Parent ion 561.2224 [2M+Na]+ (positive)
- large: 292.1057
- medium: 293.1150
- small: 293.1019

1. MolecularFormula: C15H15N3O2
2. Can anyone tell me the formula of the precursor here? C30H30N6NaO4+
3. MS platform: Bruker timsTOF Pro 2
4. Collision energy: stepped 20/40/60 eV
5. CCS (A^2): 228.1
